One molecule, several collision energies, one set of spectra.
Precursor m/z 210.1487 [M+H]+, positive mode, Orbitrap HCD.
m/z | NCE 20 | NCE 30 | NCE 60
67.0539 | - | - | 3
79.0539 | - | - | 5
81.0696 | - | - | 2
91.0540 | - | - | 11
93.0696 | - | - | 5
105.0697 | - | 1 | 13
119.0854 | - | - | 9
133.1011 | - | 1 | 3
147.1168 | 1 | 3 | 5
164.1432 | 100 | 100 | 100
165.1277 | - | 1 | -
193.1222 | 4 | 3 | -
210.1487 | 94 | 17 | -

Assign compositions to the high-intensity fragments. 164.1432 C11H18N+. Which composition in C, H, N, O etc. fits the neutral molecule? C12H19NO2. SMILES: NC(C(=O)O)C12CC3CC(CC(C3)C1)C2.
